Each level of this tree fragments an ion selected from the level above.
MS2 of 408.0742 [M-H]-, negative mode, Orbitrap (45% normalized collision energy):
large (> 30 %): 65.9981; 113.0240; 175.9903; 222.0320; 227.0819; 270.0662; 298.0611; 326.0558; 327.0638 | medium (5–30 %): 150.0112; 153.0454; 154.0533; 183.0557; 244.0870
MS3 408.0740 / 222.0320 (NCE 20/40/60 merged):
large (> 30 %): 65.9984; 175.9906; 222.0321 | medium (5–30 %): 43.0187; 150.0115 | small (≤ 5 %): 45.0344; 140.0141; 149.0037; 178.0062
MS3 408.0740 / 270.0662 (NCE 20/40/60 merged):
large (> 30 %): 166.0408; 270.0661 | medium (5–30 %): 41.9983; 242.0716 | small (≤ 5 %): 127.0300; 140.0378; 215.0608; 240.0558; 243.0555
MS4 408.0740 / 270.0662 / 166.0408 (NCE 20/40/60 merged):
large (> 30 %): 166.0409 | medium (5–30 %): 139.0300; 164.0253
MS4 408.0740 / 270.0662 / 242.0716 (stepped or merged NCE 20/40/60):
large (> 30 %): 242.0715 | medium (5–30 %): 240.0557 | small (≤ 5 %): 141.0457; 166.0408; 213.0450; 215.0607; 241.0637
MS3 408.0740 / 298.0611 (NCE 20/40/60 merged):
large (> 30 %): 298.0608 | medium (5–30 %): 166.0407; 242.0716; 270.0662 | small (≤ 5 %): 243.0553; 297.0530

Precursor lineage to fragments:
C21H15ClN3O4-, minus C10H6N2O2 gives C11H9ClNO2-
C21H15ClN3O4-, minus C4H7ClO3 gives C17H8N3O-, minus CO gives C16H8N3-
Anyone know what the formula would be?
C21H16ClN3O4
Proposed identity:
Cdc7-IN-1
In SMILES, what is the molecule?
CCOC(=O)c1c(Nc2ccccc2Cl)oc(C=C2C=Nc3ncccc32)c1O
